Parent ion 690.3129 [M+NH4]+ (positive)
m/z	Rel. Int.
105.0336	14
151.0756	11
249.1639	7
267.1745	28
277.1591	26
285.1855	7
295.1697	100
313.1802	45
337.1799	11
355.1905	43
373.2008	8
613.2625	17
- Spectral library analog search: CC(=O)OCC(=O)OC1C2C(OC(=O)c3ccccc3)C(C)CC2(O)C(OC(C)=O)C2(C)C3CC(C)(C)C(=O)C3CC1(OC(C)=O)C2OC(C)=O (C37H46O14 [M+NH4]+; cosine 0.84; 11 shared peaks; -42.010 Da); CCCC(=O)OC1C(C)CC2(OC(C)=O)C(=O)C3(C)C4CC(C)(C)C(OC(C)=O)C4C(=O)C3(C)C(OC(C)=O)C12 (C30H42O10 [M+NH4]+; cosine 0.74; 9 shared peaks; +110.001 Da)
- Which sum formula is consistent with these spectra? C35H44O13
- Write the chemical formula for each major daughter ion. 613.2625 C33H41O11+; 151.0756 C9H11O2+; 105.0336 C7H5O+
- Assign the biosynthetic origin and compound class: Terpenoids > Diterpenoids > Segetane diterpenoids
- Deduced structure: CC(=O)OC1C2(O)CC(C)C(OC(=O)c3ccccc3)C2C(OC(=O)CO)C2(OC(C)=O)CC3C(=O)C(C)(C)CC3C1(C)C2OC(C)=O
- Give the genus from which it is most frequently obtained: Euphorbia
- Instrument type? Orbitrap ID-X
- Energy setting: NCE 20%
